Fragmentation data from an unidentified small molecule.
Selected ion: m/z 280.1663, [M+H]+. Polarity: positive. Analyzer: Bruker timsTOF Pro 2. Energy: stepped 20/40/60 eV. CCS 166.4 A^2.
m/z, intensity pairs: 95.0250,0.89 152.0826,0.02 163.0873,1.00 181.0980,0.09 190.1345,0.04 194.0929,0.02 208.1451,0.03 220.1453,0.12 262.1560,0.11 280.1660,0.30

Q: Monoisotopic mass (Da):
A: 279.1583
Q: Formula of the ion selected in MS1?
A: C14H22N3O3+
Q: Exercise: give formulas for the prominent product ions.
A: 220.1453 C12H18N3O+, 163.0873 C9H11N2O+, 95.0250 C4H3N2O+
Q: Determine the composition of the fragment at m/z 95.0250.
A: C4H3N2O+
Q: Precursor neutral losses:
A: C2H4O2 (acetic acid) to 220.1453
Q: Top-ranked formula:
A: C14H21N3O3
Q: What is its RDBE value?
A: 6
Q: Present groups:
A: carboxylic acid, amide, pyrazole
Q: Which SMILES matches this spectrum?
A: C(C)N(CCC(=O)O)C(=O)c1ccn(C2CCCC2)n1
